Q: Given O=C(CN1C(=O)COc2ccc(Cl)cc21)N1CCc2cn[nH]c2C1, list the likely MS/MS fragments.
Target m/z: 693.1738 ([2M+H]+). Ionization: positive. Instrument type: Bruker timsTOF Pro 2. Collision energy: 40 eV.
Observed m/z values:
#1 224.012=100 = C10H7ClNO3+
#2 124.087=77 = C6H10N3+
#3 347.090=69 = C16H16ClN4O3+
#4 196.016=43 = C9H7ClNO2+
#5 168.021=11 = C8H7ClNO+
